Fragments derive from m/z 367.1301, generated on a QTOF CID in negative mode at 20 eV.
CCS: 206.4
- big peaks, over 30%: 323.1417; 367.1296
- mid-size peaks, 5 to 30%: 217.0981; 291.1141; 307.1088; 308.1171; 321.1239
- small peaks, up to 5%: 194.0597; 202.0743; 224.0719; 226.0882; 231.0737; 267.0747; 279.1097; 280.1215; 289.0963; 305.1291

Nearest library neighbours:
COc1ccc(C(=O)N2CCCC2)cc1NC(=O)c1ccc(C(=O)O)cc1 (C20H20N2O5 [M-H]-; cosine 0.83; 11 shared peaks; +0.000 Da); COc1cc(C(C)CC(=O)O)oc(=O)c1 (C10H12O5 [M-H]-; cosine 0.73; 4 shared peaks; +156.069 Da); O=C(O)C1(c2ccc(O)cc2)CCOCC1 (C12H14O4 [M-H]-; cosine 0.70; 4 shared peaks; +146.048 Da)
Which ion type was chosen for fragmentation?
[M-H]-
What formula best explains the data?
C20H20N2O5
Best-matching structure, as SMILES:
O(C)c1ccc(C(=O)N2CCCC2)cc1NC(=O)c1cccc(C(=O)O)c1
